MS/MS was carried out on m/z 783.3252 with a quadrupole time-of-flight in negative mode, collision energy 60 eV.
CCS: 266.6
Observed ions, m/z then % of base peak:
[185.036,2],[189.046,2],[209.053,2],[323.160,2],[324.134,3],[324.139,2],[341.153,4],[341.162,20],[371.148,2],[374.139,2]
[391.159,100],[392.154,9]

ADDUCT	[2M-H]-
FORMULA	C19H22F2N4O3
FRAGMENTS	391.159 C19H21F2N4O3-, 341.162 C18H21N4O3-
SMILES	NC(=O)CCC1CCCN(C(=O)c2c[nH]nc2-c2cccc(OC(F)F)c2)C1
